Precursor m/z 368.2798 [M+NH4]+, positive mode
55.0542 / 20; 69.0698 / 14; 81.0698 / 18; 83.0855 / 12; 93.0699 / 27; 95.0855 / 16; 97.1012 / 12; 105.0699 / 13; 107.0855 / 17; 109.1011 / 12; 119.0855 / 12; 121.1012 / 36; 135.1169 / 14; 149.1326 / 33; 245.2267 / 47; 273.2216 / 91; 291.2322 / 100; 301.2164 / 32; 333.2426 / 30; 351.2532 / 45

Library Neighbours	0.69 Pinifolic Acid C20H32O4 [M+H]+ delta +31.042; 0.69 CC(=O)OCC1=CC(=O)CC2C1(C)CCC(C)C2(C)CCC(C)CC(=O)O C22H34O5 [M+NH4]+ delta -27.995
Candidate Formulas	C21H34O4 (+0.8 ppm), C19H36F2OS (+1.4 ppm), C18H35FO5 (-2.5 ppm), C15H35N4O3P (+3.7 ppm), C19H39FS2 (-5.0 ppm); 10 CHNOPSFCl formulas within 5 ppm
Formula	C21H34O4
Precursor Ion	C21H38NO4+
Groups	carboxylic acid; ester; methoxy
Smiles	C=C1CCC2C(C)(C(=O)OC)CCCC2(C)C1CCC(C)CC(=O)O
Name	1-Naphthalenepentanoic acid, decahydro-5-(methoxycarbonyl)-beta,5,8a-trimethyl-2-methylene-
Instrument	Orbitrap ID-X, MSn scans merged into one pseudo-MS2
Collision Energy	stepped or merged NCE 15/20/40/60
